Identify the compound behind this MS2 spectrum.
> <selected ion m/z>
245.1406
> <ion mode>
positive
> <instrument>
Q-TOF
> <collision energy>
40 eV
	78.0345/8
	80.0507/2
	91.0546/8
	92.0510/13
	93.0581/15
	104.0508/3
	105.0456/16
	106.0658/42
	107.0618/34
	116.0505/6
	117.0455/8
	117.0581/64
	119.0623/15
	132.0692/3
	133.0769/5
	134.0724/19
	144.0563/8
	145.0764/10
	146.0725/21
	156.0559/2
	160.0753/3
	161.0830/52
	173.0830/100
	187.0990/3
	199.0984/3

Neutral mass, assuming [M+H]+: 245.1406 - 1.0073 = 244.1333 Da.
We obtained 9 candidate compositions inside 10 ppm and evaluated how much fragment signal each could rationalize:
C10H17FN4O2 -0.9 ppm, 43%
C11H21N2O2P -3.0 ppm, 31%
C13H16N4O +3.7 ppm, 82%
C8H16F4N4 +9.1 ppm, 26%
Top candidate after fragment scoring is C13H16N4O at +3.7 ppm with RDBE 8.
With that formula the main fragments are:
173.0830 C9H9N4+, loss of C4H8O
161.0830 C8H9N4+, loss of C5H8O
146.0725 C8H8N3+, loss of C5H9NO
134.0724 C7H8N3+, loss of C6H9NO
119.0623 C7H7N2+, loss of C6H10N2O
117.0455 C7H5N2+, loss of C6H12N2O
107.0618 C6H7N2+, loss of C7H10N2O
105.0456 C6H5N2+, loss of C7H12N2O
78.0345 C5H4N+, loss of C8H13N3O
Suggested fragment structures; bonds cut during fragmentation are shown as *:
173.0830 *C(*)Nc1c[nH]nc1-c1ccccn1
161.0830 *Nc1c[nH]nc1-c1ccccn1
146.0725 *c1c[nH]nc1-c1ccccn1
78.0345 *c1ccccn1
The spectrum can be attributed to N-(oxan-4-yl)-3-(pyridin-2-yl)-1H-pyrazol-4-amine, C13H16N4O, c1ccc(-c2n[nH]cc2NC2CCOCC2)nc1.
